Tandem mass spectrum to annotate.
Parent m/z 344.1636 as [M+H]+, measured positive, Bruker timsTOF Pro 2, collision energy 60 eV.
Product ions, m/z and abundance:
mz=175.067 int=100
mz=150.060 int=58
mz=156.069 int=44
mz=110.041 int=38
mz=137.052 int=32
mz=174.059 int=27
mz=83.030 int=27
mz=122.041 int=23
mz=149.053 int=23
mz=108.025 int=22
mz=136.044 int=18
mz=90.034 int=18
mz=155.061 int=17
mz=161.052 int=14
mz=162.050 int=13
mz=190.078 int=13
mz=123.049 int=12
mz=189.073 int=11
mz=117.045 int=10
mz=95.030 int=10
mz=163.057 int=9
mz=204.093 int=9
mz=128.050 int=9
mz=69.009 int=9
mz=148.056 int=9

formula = C16H18FN7O
groups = aniline nitrogen, benzene ring, aryl fluoride
smiles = CCCc1noc(CNc2ccc(F)c(-n3nnnc3C3CC3)c2)n1
